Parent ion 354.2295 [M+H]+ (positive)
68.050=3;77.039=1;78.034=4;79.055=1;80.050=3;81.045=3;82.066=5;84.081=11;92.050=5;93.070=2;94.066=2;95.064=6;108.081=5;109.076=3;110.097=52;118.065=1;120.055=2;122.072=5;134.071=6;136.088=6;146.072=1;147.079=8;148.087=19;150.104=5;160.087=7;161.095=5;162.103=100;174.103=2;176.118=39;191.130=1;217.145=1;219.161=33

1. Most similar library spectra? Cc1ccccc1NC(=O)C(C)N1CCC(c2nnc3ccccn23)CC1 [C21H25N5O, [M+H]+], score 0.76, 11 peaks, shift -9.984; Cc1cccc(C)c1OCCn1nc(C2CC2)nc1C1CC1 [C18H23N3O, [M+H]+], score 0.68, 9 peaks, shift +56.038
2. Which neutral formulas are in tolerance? C17H36FNOS2 (0.0 ppm), C20H27N5O (+1.9 ppm), C20H35NS2 (+3.2 ppm), C12H31N7O3S (+3.7 ppm), C17H33F2NO2S (+6.3 ppm); 22 CHNOPSFCl formulas within 10 ppm
3. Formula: C20H27N5O
4. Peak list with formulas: 219.161 C12H19N4+; 176.118 C10H14N3+; 162.103 C9H12N3+; 148.087 C8H10N3+; 110.097 C7H12N+
5. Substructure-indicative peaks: 84.081 = tetrahydropyridinium (piperidine type)
6. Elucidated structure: CC(C(=O)N(C)c1ccccc1)N1CCC(c2n[nH]c(C3CC3)n2)CC1
7. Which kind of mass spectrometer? Bruker timsTOF Pro 2
8. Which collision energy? 60 eV
9. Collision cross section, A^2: 188.8
